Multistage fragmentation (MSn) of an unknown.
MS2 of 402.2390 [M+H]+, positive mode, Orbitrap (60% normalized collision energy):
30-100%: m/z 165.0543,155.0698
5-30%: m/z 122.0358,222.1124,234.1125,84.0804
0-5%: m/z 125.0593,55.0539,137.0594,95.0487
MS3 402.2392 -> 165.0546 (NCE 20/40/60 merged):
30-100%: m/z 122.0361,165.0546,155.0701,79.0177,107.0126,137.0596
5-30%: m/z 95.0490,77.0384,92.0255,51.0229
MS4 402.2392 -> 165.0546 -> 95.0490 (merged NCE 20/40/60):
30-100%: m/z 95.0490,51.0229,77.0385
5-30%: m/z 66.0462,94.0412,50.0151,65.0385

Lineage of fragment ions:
C22H32N3O4+ -(C13H23N3O)-> C9H9O3+ -(C3H2O2)-> C6H7O+
Q: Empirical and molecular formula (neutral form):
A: C22H31N3O4
Q: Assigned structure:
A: COc1cc(OC)cc(C(=O)N2CCCN(C3CCN(CC4CC4)C3=O)CC2)c1
Q: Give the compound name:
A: 1-(CYCLOPROPYLMETHYL)-3-[4-(3,5-DIMETHOXYBENZOYL)-1,4-DIAZEPAN-1-YL]PYRROLIDIN-2-ONE
